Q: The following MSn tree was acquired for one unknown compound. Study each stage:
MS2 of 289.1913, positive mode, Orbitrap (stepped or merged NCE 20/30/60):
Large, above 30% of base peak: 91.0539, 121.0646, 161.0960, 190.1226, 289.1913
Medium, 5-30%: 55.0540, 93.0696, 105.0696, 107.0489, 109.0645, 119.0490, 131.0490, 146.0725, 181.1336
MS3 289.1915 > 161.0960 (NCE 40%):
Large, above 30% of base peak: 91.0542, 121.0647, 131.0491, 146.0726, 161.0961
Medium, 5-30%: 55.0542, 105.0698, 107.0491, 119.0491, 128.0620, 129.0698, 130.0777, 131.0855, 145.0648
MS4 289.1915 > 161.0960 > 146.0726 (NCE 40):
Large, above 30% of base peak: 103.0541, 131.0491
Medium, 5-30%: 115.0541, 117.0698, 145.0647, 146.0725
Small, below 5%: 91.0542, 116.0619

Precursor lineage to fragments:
C17H25N2O2+ -(C6H12N2O)-> C11H13O+ -(CH3)-> C10H10O+
adduct: [M+H]+
formula: C17H24N2O2
smiles: COc1ccccc1C1CCCN1CC(=O)NCC1CC1
